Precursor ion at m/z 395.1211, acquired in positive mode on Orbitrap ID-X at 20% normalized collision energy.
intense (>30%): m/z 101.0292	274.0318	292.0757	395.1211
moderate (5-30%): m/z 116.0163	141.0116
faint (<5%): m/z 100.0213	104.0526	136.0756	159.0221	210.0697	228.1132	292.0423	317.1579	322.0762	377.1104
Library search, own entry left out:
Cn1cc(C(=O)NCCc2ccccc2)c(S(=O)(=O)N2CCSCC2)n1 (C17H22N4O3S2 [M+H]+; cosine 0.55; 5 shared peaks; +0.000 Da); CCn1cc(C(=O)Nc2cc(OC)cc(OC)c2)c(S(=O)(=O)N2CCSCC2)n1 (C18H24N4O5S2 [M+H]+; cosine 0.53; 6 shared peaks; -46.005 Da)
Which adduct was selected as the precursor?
[M+H]+
Which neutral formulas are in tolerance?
C17H22N4O3S2 (+1.2 ppm), C22H19FN2O2S (-3.3 ppm), C15H19N6O5P (-4.1 ppm); 95 CHNOPSFCl formulas within 5 ppm
Based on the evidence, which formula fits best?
C17H22N4O3S2
Molecule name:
N-(3,5-DIMETHYLPHENYL)-1-METHYL-3-(THIOMORPHOLINE-4-SULFONYL)-1H-PYRAZOLE-4-CARBOXAMIDE
Structure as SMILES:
Cc1cc(C)cc(NC(=O)c2cn(C)nc2S(=O)(=O)N2CCSCC2)c1
